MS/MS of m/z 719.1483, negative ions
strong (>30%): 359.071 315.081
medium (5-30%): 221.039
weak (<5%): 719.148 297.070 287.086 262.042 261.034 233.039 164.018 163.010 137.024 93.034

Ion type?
[2M-H]-
Suggest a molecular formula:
C17H16N2O5S
Elucidated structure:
Cc1oc(CN(C)C(=O)c2ccc3c(c2)NC(=O)CS3)cc1C(=O)O
Title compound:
2-methyl-5-{[N-methyl-1-(3-oxo-3,4-dihydro-2H-1,4-benzothiazin-6-yl)formamido]methyl}furan-3-carboxylic acid
Instrument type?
Bruker timsTOF Pro 2
Which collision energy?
20/40/60 eV combined
Collision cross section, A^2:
266.8
